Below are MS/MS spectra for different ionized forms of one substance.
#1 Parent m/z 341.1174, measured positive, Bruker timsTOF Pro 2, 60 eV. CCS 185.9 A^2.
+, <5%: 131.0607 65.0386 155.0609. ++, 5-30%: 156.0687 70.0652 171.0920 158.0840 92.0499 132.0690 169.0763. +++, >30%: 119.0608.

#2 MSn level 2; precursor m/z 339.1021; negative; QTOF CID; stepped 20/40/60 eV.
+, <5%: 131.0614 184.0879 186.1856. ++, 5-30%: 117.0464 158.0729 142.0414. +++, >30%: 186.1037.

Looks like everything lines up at 340.1101 from 341.1174 as [M+H]+, 340.1094 from 339.1021 as [M-H]- neutral.
Question: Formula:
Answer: C18H17ClN4O
Question: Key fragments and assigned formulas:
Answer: from the [M-H]- precursor, 186.1037 C11H12N3-; 158.0729 C9H8N3-; 142.0414 C8H4N3-; 117.0464 C7H5N2-
Question: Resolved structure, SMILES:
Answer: N(C(=O)N1CCCC1c1nc2ccccc2[nH]1)c1cccc(Cl)c1
Question: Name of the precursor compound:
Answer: 2-(1H-1,3-benzodiazol-2-yl)-N-(3-chlorophenyl)pyrrolidine-1-carboxamide
